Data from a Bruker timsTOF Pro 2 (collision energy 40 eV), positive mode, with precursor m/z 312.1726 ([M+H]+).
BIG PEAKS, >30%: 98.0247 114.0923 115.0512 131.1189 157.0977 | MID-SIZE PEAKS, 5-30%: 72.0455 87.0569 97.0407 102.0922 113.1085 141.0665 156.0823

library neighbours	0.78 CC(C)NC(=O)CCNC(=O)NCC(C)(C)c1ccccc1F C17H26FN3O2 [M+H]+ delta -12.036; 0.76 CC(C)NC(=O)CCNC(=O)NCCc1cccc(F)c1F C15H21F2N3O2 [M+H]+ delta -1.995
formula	C15H22FN3O3
rdbe	6
smiles	CC(C)NC(=O)CCNC(=O)NCCOc1cccc(F)c1
name	3-({[2-(3-fluorophenoxy)ethyl]carbamoyl}amino)-N-(propan-2-yl)propanamide
